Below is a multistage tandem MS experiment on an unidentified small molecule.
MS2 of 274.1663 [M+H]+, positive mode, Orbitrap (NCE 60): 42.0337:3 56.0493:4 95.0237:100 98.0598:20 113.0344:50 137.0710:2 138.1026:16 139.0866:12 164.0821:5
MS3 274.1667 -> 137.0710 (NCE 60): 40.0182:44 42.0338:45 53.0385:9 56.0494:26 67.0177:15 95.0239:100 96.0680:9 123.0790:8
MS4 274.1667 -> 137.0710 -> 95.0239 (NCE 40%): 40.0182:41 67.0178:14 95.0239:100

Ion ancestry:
C14H20N5O+ -(C7H11N3)-> C7H9N2O+ -(C3H6)-> C4H3N2O+
1. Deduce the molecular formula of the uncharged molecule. C14H19N5O
2. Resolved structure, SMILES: CCc1cc(NC(=O)c2ccnn2C(C)C)nc(C)n1
